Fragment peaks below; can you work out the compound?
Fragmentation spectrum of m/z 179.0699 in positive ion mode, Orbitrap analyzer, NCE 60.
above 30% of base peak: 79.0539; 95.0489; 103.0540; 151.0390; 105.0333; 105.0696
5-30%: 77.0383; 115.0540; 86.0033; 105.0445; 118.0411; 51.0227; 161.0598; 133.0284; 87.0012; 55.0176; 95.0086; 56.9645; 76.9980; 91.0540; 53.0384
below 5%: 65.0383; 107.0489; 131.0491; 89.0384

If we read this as [M+H]+, the neutral should be 179.0699 - 1.0073 = 178.0626 Da.
A 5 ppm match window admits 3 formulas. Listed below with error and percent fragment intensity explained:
C8H12F2S -0.9 ppm, 22%
C10H10O3 -2.1 ppm, 88%
C5H11ClN4O +2.7 ppm, 4%
The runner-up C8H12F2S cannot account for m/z 95.0489, which C10H10O3 explains as C6H7O+.
Most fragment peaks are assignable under C10H10O3, so it is kept (-2.1 ppm, RDBE 6).
Main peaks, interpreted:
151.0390 C8H7O3+, loss of ethylene (C2H4)
118.0411 C8H6O+, loss of C2H5O2
115.0540 C9H7+, loss of CH4O3
105.0696 C8H9+, loss of C2H2O3
105.0333 C7H5O+, loss of C3H6O2 (methyl acetate or propionic acid); benzoyl
103.0540 C8H7+, loss of C2H4O3
95.0489 C6H7O+, loss of C4H4O2
79.0539 C6H7+, loss of C4H4O3
77.0383 C6H5+, loss of C4H6O3; phenyl
Product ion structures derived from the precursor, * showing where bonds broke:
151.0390 *Cc1cccc(C(=O)O)c1O*
118.0411 *c1cccc2c1OC(*)C2
Which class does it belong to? Organoheterocyclic compounds / Coumarans
Output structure CC1Cc2cccc(C(=O)O)c2O1, formula C10H10O3.
